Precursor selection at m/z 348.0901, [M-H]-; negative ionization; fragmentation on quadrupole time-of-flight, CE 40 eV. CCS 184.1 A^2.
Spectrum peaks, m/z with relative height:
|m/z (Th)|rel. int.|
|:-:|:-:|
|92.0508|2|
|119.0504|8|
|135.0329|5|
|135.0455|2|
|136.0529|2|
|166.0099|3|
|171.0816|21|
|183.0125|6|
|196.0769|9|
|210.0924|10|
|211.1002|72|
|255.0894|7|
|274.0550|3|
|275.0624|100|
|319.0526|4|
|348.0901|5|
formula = C17H19NO5S
rdbe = 9
groups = carboxylic acid; aniline nitrogen; sulfonamide; benzene ring
smiles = CCOc1ccc(S(=O)(=O)Nc2ccc(C(=O)O)cc2)c(C)c1C
